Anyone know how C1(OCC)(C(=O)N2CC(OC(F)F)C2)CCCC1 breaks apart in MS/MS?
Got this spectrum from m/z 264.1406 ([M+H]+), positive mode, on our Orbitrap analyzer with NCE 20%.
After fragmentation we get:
mz_values = { 56.0131, 85.0647, 95.0491, 102.0349, 113.0961, 124.0568, 150.0361, 218.0990, 264.1404 };
intensity_values = { 8, 13, 6, 10, 66, 4, 20, 100, 5 };
assignment = ["C2H2NO+", "C5H9O+", "C6H7O+", "C4H5FNO+", "C7H13O+", "C4H8F2NO+", "C5H6F2NO2+", "C10H14F2NO2+", "C12H20F2NO3+"]
